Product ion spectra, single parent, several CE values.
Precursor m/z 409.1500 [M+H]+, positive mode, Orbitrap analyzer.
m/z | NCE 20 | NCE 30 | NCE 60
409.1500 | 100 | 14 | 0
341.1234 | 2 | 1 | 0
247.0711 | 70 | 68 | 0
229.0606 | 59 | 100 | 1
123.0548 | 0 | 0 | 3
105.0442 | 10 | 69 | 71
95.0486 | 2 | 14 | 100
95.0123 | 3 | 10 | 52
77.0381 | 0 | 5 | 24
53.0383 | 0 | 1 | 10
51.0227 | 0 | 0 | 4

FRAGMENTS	229.0606 C12H9N2O3+; 105.0442 C6H5N2+; 95.0123 C5H3O2+; 77.0381 C6H5+; 53.0383 C4H5+
FORMULA	C21H20N4O5
SMILES	COc1cc(=O)n(-c2ccccc2)nc1C(=O)N1CCN(C(=O)c2ccco2)CC1
